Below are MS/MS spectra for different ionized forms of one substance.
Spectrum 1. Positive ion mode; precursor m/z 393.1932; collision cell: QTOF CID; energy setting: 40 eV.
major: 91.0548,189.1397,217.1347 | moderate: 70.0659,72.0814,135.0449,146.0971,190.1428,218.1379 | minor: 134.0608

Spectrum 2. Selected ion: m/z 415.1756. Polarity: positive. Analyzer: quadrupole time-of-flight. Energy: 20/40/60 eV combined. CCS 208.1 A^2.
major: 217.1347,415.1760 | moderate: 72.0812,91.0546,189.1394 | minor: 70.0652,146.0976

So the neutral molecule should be 392.1859 from 393.1932 as [M+H]+, 392.1864 from 415.1756 as [M+Na]+.
Formula	C22H24N4O3
Fragments	from the [M+Na]+ precursor, 217.1347 C13H17N2O+; 189.1394 C12H17N2+; 91.0546 C7H7+; 72.0812 C4H10N+
Smiles	COc1ccc(-c2nc(CN(C)C3CCN(Cc4ccccc4)C3=O)no2)cc1
